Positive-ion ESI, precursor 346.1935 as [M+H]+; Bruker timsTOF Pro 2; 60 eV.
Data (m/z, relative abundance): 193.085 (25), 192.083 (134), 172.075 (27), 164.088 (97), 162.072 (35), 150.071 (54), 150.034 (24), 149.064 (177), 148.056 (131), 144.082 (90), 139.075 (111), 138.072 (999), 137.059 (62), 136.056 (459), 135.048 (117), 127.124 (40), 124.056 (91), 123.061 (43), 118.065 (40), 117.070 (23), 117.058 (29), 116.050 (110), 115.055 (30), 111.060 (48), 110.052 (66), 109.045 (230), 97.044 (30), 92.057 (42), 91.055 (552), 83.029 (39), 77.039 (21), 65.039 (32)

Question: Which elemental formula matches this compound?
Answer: C19H24FN3O2
Question: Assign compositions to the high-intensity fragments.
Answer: 149.064 C9H8FN+; 138.072 C8H9FN+; 136.056 C8H7FN+; 109.045 C7H6F+; 91.055 C7H7+
Question: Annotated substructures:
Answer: lactam; benzene ring; aryl fluoride
Question: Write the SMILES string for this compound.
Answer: Cc1ccc(N2CC(c3nc(CCC(C)(C)C)no3)CC2=O)c(F)c1
Question: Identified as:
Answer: 4-[3-(3,3-dimethylbutyl)-1,2,4-oxadiazol-5-yl]-1-(2-fluoro-4-methylphenyl)pyrrolidin-2-one
